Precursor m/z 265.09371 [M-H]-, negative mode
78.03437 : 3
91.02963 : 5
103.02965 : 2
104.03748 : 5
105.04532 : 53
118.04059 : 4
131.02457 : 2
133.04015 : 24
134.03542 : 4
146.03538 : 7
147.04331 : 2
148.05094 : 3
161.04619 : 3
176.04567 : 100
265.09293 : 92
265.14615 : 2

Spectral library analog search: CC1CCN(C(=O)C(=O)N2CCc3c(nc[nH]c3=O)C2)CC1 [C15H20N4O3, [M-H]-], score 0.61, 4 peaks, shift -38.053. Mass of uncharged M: 266.1015. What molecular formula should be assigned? C11H14N4O4. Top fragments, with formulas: 176.04567 C8H6N3O2-; 146.03538 C7H4N3O-; 134.03542 C6H4N3O-; 133.04015 C7H5N2O-; 118.04059 C6H4N3-. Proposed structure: O=c1nc[nH]c2c(C3NC(CO)C(O)C3O)c[nH]c12. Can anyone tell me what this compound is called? Forodesine. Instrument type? Orbitrap ID-X. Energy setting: stepped or merged NCE 20/30/60.
